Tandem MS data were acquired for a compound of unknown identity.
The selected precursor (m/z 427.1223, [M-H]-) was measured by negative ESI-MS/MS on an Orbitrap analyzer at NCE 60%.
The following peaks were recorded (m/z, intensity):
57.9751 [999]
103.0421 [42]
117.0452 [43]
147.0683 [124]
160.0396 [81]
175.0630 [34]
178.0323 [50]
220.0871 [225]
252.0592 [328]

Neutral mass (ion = [M-H]-): 427.1223 + 1.0073 = 428.1296 Da.
Elemental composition C24H20N4O2S (-2.6 ppm, RDBE 17), picked from 123 formulas within 5 ppm.
Explaining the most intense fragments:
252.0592 C14H10N3S-, loss of C10H9NO2
220.0871 C14H10N3-, loss of C10H9NO2S
178.0323 C9H8NOS-, loss of C15H11N3O
160.0396 C9H6NO2-, loss of C15H13N3S
103.0421 C7H5N-, loss of C17H14N3O2S
ID: CC(=O)Nc1ccc(C(=O)CSc2nnc(-c3ccccc3)n2-c2ccccc2)cc1  FORMULA: C24H20N4O2S
